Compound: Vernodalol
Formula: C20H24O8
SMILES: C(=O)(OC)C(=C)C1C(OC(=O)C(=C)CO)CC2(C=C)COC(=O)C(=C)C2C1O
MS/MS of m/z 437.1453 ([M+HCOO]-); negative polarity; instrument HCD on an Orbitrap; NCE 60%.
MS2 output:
> 30 % at m/z 44.9978 [CHO2-], 69.0342 [C4H5O-].
5–30 % at m/z 59.0135 [C2H3O2-], 113.0241 [C5H5O3-], 131.0346, 131.0862 [C10H11-].
≤ 5 % at m/z 57.0342 [C3H5O-], 101.0240 [C4H5O3-], 205.1589 [C14H21O-].
